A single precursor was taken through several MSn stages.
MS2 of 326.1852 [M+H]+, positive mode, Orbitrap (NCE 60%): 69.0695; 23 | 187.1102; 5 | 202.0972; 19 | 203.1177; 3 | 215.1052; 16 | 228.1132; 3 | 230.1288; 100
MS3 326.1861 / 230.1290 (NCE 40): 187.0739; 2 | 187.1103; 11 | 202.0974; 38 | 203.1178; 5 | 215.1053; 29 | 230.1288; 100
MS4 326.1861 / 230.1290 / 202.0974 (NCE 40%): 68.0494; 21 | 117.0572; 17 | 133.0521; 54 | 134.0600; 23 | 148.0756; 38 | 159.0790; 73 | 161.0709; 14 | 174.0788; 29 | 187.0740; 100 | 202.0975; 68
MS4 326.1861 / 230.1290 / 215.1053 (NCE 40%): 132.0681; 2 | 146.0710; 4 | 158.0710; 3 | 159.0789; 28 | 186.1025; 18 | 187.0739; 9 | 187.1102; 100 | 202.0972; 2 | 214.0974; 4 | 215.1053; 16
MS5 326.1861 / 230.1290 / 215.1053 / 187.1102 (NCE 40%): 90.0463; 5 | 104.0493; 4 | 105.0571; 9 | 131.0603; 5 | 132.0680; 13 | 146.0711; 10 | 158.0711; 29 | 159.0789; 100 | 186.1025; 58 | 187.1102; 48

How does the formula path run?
C19H24N3O2+, minus C6H8O gives C13H16N3O+, minus C2H4 gives C11H12N3O+
C19H24N3O2+, minus C6H8O gives C13H16N3O+, minus CH3 gives C12H13N3O+, minus CO gives C11H13N3+
Q: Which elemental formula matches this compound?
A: C19H23N3O2
Q: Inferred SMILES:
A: COc1cccc(-c2cn3c(n2)N(C(=O)C2CCCC2)CCC3)c1
Q: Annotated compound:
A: 8-CYCLOPENTANECARBONYL-2-(3-METHOXYPHENYL)-5H,6H,7H,8H-IMIDAZO[1,2-A]PYRIMIDINE
